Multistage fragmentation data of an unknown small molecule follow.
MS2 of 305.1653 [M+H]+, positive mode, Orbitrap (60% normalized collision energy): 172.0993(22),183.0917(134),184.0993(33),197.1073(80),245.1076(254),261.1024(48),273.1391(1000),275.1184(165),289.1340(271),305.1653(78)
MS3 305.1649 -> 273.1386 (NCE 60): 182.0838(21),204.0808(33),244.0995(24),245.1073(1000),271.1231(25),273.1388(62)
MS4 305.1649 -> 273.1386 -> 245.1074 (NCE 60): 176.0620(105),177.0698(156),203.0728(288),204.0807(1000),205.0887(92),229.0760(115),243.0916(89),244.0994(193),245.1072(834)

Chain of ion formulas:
C20H21N2O+ -(CH4O)-> C19H17N2+ -(C2H4)-> C17H13N2+
Elemental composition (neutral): C20H20N2O
Deduced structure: COc1ccccc1Nc1c2c(nc3ccccc13)CCCC2
